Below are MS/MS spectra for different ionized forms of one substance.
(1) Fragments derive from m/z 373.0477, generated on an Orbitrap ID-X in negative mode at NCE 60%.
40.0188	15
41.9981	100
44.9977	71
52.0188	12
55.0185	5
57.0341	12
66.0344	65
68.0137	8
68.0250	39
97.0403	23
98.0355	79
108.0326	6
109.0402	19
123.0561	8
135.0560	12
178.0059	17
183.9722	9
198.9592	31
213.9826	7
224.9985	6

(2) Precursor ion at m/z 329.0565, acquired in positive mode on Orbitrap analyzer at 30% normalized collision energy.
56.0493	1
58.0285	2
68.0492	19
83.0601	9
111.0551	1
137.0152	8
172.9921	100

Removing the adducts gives 328.0495 from 373.0477 as [M+HCOO]-; 328.0492 from 329.0565 as [M+H]+.
{"formula": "C13H14Cl2N4O2", "fragments": "from the [M+HCOO]- precursor, 98.0355 C3H4N3O-; 97.0403 C4H5N2O-; 68.0250 C2H2N3-; 66.0344 C4H4N-; 41.9981 CNO-", "smiles": "CC(NC(=O)Cn1cc(CO)nn1)c1ccc(Cl)cc1Cl"}
